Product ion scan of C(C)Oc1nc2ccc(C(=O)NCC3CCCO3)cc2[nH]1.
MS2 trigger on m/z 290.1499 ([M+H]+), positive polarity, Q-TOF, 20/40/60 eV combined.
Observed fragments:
**dominant** 189.066,161.035,133.040,105.045
**intermediate** 290.150
**minor** 262.119,78.034
Ion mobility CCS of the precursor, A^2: 170.6
